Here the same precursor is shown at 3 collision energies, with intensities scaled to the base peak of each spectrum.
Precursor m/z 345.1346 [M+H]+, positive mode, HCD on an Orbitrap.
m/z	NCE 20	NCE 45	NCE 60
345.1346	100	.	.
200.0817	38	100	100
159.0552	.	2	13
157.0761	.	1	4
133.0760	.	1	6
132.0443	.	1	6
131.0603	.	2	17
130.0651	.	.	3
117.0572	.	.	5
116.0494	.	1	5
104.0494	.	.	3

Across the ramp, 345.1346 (C20H17N4O2+) is the base peak at the low end and 200.0817 (C11H10N3O+) at the high end.
MS2 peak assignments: 200.0817 C11H10N3O+, 159.0552 C9H7N2O+. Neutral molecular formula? C20H16N4O2. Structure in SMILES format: Cc1cc(NC(=O)c2cc(-c3ccccc3)on2)n(-c2ccccc2)n1.
